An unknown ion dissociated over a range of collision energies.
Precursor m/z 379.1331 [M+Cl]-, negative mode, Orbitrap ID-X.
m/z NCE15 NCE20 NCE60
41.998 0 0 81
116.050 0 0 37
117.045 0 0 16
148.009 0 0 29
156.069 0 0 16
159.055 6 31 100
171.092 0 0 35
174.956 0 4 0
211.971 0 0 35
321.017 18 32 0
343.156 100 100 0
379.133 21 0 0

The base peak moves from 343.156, C21H19N4O-, at the lowest energy to 159.055, C9H7N2O-, at the highest.
Formula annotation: C21H20N4O. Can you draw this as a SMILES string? Cn1nccc1-c1ccc(CCNC(=O)c2cc3ccccc3[nH]2)cc1.
